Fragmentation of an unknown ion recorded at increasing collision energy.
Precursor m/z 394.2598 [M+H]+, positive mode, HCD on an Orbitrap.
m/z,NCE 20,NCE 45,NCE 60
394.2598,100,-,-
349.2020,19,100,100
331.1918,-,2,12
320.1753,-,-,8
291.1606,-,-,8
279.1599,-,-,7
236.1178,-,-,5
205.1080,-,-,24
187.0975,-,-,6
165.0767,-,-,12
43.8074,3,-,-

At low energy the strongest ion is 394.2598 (C23H32N5O+), but at high energy 349.2020 (C21H25N4O+) outgrows it.
Fragments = 349.2020 C21H25N4O+, 331.1918 C21H23N4+, 205.1080 C10H13N4O+, 165.0767 C7H9N4O+
Formula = C23H31N5O
Smiles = CN(C)CC1CC(O)CN1c1cc(N2CCC(=Cc3ccccc3)CC2)ncn1
